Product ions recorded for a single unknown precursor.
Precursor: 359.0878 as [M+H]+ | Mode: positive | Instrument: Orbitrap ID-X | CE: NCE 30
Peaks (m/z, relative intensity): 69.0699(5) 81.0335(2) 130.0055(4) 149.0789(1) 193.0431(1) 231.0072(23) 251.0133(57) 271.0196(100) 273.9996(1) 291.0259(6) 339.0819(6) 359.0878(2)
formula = C15H14ClF3N4O
smiles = O=C(NC1CCCC1)c1cnn(-c2ncccc2Cl)c1C(F)(F)F
